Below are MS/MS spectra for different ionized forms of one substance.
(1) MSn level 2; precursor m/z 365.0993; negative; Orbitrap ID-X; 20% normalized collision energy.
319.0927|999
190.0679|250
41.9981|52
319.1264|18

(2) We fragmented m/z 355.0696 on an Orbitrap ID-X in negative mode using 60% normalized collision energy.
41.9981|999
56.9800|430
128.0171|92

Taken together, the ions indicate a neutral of 320.1011 from 365.0993 as [M+HCOO]-; 320.1002 from 355.0696 as [M+Cl]-.
Which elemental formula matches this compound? C13H18F2N2O3S. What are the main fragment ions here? from the [M+Cl]- precursor, 128.0171 C5H6NOS-, 41.9981 CNO-. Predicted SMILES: COCc1ncc(C(=O)NCC2(O)CCC(F)(F)CC2)s1.
